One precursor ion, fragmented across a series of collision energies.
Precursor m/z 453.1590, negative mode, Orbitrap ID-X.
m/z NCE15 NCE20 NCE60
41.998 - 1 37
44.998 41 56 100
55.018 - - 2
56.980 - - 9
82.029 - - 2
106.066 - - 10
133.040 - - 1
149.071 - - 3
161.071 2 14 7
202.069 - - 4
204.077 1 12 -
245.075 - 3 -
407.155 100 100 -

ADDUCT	[M+HCOO]-
FRAGMENTS	407.155 C22H23N4O2S-, 204.077 C10H10N3O2-, 161.071 C9H9N2O-, 41.998 CNO-
FORMULA	C22H24N4O2S
SMILES	CC(C)c1ccc(-c2nc(C(=O)NCCC(=O)NCc3cccnc3)cs2)cc1
